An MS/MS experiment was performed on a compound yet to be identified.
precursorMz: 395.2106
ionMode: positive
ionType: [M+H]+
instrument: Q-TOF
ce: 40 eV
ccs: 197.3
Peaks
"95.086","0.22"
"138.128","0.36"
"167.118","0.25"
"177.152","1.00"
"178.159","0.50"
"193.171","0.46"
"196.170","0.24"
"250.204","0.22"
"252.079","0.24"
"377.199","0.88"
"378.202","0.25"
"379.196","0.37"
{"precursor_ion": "C21H32ClN2O3+", "neutral_losses": "H2O (water) to 377.199", "formula": "C21H31ClN2O3", "rdbe": "7", "smiles": "CC(Oc1ccccc1Cl)C(=O)NC1CCN(CC2(O)CCCCC2)CC1"}
